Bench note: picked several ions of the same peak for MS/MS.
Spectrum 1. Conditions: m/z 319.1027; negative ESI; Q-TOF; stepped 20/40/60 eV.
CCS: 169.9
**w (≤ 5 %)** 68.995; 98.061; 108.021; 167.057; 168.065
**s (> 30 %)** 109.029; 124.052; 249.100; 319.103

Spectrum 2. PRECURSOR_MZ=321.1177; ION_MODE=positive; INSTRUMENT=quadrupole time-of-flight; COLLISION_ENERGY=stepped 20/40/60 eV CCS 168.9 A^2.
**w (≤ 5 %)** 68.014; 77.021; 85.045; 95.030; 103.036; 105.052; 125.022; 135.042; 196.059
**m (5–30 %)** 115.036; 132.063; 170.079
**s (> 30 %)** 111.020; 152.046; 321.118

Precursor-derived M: 320.1100 from 319.1027 as [M-H]-, 320.1104 from 321.1177 as [M+H]+.
Which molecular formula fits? C12H15F3N4O3
Assign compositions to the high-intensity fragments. from the [M-H]- precursor, 249.100 C11H13N4O3-, 124.052 C5H6N3O-, 109.029 C6H5O2-, 68.995 CF3-
Molecular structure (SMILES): COc1cc(NC(=O)N2CCC(O)(C(F)(F)F)CC2)ncn1
